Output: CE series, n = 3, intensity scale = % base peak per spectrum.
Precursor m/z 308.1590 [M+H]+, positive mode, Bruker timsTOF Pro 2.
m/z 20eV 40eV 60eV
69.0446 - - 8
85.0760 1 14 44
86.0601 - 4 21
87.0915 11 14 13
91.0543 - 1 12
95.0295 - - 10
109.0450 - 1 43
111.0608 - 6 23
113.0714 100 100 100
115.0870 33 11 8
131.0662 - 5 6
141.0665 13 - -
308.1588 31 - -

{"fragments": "141.0665 C6H9N2O2+; 115.0870 C5H11N2O+; 113.0714 C5H9N2O+; 111.0608 C7H8F+; 109.0450 C7H6F+; 87.0915 C4H11N2+; 86.0601 C4H8NO+; 85.0760 C4H9N2+", "formula": "C13H20F3N3O2", "smiles": "CN1CCN(C(=O)NC(C2CCCC2)C(F)(F)F)CC1=O", "name": "N-(1-cyclopentyl-2,2,2-trifluoroethyl)-4-methyl-3-oxopiperazine-1-carboxamide"}
